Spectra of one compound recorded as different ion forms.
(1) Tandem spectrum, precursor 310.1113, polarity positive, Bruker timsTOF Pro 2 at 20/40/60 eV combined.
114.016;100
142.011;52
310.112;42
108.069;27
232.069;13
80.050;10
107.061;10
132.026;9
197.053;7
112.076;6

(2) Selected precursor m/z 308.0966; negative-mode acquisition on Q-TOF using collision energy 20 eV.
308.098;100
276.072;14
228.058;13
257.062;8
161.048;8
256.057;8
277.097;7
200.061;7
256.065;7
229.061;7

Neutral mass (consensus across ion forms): 309.1040 from 310.1113 as [M+H]+; 309.1039 from 308.0966 as [M-H]-
{"formula": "C13H13F2N5O2", "fragments": "from the [M+H]+ precursor, 197.053 C9H7F2N2O+, 142.011 C6H2F2NO+, 114.016 C5H2F2N+, 107.061 C6H7N2+, 80.050 C5H6N+", "smiles": "C1C(OC)C(c2c[nH]nn2)CN1C(=O)c1ncc(F)cc1F"}
